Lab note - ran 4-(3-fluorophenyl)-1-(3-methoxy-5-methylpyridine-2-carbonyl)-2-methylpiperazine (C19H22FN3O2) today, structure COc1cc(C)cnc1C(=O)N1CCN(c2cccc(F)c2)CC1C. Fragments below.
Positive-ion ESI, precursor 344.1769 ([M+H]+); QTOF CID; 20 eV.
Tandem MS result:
(92.050 : 64) <C6H6N+>; (122.061 : 100); (150.056 : 999) <C8H8NO2+>; (168.066 : 21); (193.105 : 44)
(326.167 : 38) <C19H21FN3O+>; (344.178 : 655) <C19H23FN3O2+>
CCS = 177.7
